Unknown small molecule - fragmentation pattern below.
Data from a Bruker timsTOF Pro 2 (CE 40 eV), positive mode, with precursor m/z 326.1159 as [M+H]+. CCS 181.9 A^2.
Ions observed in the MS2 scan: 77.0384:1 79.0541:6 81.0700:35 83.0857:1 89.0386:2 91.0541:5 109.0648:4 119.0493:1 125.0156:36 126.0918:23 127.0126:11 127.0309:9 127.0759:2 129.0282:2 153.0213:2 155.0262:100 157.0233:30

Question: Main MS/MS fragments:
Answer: 155.0262 C8H8ClO+, 127.0309 C7H8Cl+, 126.0918 C7H12NO+, 125.0156 C7H6Cl+, 81.0700 C6H9+
Question: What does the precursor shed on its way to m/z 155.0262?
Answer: C8H13NO3
Question: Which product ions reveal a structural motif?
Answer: 125.0156 = chlorobenzyl, 91.0541 = benzyl/tropylium
Question: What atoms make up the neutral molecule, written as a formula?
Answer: C16H20ClNO4
Question: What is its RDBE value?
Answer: 7
Question: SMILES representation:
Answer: COc1ccc(Cl)cc1CC(=O)NC1CCC(C(=O)O)CC1
